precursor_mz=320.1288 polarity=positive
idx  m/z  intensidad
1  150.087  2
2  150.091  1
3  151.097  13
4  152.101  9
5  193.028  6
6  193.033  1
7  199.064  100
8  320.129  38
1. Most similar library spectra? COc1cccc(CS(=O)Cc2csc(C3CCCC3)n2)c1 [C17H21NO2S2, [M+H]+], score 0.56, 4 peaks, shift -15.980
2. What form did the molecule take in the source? [M+Na]+
3. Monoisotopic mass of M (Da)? 297.1399
4. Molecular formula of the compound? C15H23NO3S
5. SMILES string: S(=O)(Cc1cccc(OC)c1)C(C)C(=O)NC(C)(C)C
6. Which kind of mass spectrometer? Bruker timsTOF Pro 2
7. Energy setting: stepped 20/40/60 eV
8. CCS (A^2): 175.7
